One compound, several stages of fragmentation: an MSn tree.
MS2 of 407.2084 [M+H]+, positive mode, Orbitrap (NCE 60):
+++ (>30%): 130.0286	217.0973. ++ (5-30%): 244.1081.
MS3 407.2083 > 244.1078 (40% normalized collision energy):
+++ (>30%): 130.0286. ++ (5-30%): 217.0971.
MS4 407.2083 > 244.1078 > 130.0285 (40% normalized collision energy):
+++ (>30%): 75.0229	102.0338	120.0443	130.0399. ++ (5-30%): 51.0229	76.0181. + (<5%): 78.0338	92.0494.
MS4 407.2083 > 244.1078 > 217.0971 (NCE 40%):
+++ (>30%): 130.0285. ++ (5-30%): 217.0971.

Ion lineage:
C23H27N4O3+ -(C10H13NO)-> C13H14N3O2+ -(C5H10N2O)-> C8H4NO+
C23H27N4O3+ -(C10H13NO)-> C13H14N3O2+ -(CHN)-> C12H13N2O2+
FORMULA: C23H26N4O3
SMILES: CCc1cccc(C)c1NC(=O)Cn1nc(N2CCOCC2)c2ccccc2c1=O
NAME: N-(2-ETHYL-6-METHYLPHENYL)-2-[4-(MORPHOLIN-4-YL)-1-OXO-1,2-DIHYDROPHTHALAZIN-2-YL]ACETAMIDE
